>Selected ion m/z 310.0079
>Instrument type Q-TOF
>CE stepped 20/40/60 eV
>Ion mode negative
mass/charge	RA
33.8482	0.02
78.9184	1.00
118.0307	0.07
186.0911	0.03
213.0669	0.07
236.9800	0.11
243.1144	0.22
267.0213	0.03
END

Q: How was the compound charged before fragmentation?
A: [M-H]-
Q: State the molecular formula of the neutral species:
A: C13H14BrNO3
Q: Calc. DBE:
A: 7
Q: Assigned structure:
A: c1cc(C2(NC(=O)C(C)C(=O)O)CC2)ccc1Br
